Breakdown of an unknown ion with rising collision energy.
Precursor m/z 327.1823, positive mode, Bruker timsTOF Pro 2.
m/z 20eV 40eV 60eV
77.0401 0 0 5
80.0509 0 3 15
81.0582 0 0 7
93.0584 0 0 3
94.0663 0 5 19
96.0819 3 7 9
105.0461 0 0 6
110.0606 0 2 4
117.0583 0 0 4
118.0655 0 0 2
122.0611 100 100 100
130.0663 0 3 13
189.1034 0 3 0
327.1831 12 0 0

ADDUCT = [M+H]+
FRAGMENTS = 130.0663 C9H8N+, 122.0611 C7H8NO+, 94.0663 C6H8N+, 80.0509 C5H6N+
FORMULA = C18H22N4O2
SMILES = c1cnccc1C1C(CNC(=O)c2ccc(C)n2C)CC(=O)N1C
